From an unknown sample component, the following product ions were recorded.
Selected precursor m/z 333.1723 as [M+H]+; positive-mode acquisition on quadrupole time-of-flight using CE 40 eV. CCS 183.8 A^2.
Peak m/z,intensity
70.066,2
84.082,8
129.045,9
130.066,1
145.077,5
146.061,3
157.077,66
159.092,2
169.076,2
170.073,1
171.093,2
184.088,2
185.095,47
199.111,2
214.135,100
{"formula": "C20H20N4O", "smiles": "CC(c1nc2ccccc2o1)N1CCN(c2ccccc2C#N)CC1"}
